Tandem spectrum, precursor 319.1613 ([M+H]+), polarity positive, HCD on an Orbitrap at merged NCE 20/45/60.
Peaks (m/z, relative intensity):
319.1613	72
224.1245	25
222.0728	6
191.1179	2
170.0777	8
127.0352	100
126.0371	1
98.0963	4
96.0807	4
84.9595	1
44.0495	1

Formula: C18H20F2N2O
Smiles: Fc1cccc(F)c1CN1CCCC(COc2ccncc2)C1
